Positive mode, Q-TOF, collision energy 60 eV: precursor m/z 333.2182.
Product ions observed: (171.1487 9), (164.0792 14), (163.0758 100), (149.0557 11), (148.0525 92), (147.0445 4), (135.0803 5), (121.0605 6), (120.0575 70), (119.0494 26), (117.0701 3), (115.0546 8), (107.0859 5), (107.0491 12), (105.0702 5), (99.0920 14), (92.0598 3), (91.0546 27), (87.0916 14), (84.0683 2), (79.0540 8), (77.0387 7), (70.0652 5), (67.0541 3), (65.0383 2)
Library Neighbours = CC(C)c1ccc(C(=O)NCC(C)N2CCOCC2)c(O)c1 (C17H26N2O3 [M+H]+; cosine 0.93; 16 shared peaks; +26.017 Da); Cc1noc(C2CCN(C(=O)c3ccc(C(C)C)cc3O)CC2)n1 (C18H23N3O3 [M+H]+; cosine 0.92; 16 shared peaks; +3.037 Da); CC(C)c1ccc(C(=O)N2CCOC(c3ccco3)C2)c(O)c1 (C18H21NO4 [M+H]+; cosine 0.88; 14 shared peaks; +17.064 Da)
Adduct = [M+H]+
Formula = C19H28N2O3
Groups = amide; phenol; tertiary amine; benzene ring; piperazine
Smiles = CC(C)c1ccc(C(=O)N2CCN(C3CCOCC3)CC2)c(O)c1
